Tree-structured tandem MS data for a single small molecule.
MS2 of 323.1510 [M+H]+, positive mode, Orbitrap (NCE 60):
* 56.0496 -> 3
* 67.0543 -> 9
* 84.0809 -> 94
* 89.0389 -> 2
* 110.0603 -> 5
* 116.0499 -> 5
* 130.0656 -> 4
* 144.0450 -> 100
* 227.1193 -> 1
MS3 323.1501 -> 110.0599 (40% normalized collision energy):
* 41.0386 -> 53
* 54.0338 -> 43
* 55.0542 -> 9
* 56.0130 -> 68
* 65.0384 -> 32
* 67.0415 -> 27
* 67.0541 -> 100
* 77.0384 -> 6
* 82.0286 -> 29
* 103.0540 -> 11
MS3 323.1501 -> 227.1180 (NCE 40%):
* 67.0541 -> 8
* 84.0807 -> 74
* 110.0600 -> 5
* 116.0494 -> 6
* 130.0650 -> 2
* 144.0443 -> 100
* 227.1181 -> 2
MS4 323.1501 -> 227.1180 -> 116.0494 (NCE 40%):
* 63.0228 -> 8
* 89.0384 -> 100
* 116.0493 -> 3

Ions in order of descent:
C18H19N4O2+ -(C12H11N3O)-> C6H8NO+
C18H19N4O2+ -(C4H4N2O)-> C14H15N2O+ -(C6H9NO)-> C8H6N+
Q: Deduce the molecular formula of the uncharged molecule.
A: C18H18N4O2
Q: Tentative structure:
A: O=C(c1cc2ccccc2[nH]1)N1CCCC(Oc2cnccn2)C1
